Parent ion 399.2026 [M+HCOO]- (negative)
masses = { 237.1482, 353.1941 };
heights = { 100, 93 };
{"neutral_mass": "354.2042", "formula": "C19H30O6", "rdbe": "5", "class": "Organic acids and derivatives > Carboxylic acids and derivatives > Dicarboxylic acids and derivatives", "groups": "carboxylic acid, ester, alcohol", "smiles": "CC(=O)OC1C(O)C(C)(O)C(C=CC(=O)O)C2(C)CCCC(C)(C)C12", "instrument": "Orbitrap ID-X", "collision_energy": "stepped or merged NCE 20/30/60"}
